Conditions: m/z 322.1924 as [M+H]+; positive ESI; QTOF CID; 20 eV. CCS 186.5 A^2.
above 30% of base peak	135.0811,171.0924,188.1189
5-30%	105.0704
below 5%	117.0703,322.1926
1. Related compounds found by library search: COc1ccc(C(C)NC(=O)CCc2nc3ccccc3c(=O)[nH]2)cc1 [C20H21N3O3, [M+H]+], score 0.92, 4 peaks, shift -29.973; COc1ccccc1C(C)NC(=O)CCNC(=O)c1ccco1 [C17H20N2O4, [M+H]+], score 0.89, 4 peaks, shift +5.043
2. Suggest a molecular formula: C20H23N3O
3. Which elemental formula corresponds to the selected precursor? C20H24N3O+
4. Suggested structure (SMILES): CC(NCc1cccc(-c2cnn(C)c2)c1)c1cccc(CO)c1
5. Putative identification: {3-[1-({[3-(1-methyl-1H-pyrazol-4-yl)phenyl]methyl}amino)ethyl]phenyl}methanol
